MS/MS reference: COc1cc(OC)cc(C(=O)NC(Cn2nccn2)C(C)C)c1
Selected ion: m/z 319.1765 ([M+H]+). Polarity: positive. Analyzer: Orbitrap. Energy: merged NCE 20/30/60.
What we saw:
165.0545:100 155.0698:37 122.0358:28 250.1438:25 319.1763:9 125.0593:8 95.0487:6 137.0593:5 109.0644:4 138.1025:4 135.0549:3 79.0538:3 70.0398:3 77.0382:2 105.0443:2
